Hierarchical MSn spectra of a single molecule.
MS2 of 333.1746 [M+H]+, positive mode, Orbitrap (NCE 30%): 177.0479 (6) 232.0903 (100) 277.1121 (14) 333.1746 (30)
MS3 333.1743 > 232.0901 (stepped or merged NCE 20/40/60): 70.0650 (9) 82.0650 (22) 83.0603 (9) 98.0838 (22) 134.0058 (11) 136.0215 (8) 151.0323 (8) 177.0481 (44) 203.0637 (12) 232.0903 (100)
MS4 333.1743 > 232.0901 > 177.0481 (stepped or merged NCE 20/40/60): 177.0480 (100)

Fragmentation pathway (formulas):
C17H25N4OS+ -(C5H11NO)-> C12H14N3S+ -(C3H5N)-> C9H9N2S+
formula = C17H24N4OS
smiles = CC(C)(C)NC(=O)CN1CCN(c2nsc3ccccc23)CC1
